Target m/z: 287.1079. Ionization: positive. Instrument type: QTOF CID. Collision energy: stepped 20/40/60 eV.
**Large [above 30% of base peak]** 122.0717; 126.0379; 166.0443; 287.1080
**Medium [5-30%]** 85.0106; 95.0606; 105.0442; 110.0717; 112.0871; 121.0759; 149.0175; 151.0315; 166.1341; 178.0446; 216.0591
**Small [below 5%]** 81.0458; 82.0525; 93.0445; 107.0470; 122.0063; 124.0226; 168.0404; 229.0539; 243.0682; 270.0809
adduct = [M+H]+
formula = C13H14N6S
smiles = Cc1csc2ncnc(N3Cc4c(N)nn(C)c4C3)c12
